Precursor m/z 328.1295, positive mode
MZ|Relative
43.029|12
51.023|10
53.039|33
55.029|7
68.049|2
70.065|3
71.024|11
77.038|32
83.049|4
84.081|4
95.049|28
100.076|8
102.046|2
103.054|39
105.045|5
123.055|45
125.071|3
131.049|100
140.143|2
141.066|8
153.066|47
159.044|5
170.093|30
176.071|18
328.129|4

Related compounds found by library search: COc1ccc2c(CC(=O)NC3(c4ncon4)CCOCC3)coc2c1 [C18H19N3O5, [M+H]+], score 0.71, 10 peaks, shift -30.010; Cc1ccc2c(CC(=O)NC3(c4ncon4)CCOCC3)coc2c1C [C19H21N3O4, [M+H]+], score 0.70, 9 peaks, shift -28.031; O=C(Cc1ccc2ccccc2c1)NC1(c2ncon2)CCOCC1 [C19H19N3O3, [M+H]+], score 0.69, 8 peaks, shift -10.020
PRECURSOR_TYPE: [M+H]+
Neutral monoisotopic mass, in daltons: 327.1219
Which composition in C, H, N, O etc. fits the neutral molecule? C17H17N3O4
Calculated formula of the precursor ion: C17H18N3O4+
Informative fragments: 77.038 = phenyl
Detected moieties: amide, benzene ring, furan
Give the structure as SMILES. O=C(Cc1coc2ccccc12)NC1(c2ncon2)CCOCC1
Instrument: Orbitrap ID-X, MSn scans merged into one pseudo-MS2
Which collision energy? merged NCE 20/30/40/60
